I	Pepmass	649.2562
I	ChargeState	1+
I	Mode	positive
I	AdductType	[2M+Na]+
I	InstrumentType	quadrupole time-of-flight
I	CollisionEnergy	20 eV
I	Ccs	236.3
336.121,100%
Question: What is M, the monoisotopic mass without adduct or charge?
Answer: 313.1339
Question: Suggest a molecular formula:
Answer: C16H16FN5O
